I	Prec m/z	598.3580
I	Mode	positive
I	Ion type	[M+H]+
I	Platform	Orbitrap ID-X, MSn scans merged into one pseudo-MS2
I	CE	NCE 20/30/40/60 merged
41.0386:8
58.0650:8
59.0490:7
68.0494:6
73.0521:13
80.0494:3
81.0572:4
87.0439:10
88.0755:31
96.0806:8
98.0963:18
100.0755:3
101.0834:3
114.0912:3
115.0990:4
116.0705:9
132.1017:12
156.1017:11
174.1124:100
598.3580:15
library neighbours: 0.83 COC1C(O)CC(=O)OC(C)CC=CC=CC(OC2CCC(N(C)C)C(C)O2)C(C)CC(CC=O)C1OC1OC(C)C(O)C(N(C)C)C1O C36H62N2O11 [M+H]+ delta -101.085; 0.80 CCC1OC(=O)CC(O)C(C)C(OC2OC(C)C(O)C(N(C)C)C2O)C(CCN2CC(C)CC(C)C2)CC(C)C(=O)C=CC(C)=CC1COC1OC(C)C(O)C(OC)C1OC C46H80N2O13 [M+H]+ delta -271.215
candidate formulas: C31H51NO10 (-1.0 ppm), C24H48FN7O9 (+1.6 ppm), C28H52FNO11 (-2.9 ppm), C33H51N5OS2 (-4.7 ppm); 113 CHNOPSFCl formulas within 5 ppm
formula: C31H51NO10
precursor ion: C31H52NO10+
fragments: 174.1124 C8H16NO3+; 98.0963 C6H12N+; 88.0755 C4H10NO+
name: Mycaminosyltylonolide
smiles: CCC1OC(=O)CC(O)C(C)C(OC2OC(C)C(O)C(N(C)C)C2O)C(CC=O)CC(C)C(=O)C=CC(C)=CC1CO
